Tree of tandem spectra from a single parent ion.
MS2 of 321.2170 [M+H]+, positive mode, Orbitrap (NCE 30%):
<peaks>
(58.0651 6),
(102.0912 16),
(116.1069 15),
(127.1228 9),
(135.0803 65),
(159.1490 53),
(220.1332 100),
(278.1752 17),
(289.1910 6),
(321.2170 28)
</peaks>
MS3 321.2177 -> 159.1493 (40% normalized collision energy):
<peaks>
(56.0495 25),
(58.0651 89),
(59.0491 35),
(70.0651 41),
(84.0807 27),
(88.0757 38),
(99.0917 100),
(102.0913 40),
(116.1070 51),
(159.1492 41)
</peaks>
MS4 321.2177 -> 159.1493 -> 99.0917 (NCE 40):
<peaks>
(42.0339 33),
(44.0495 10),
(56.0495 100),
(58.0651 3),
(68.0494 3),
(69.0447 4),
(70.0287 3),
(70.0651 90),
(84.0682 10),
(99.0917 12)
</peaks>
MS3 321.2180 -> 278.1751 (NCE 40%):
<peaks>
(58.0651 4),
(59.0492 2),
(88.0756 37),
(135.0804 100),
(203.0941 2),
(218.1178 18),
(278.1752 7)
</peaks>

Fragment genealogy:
C18H29N2O3+ -(C10H10O2)-> C8H19N2O+ -(C3H8O)-> C5H11N2+
C18H29N2O3+ -(C2H5N)-> C16H24NO3+
Formula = C18H28N2O3
Smiles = COCCN1CCCN(C(=O)C(C)c2cccc(OC)c2)CC1
Name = 1-[4-(2-methoxyethyl)-1,4-diazepan-1-yl]-2-(3-methoxyphenyl)propan-1-one
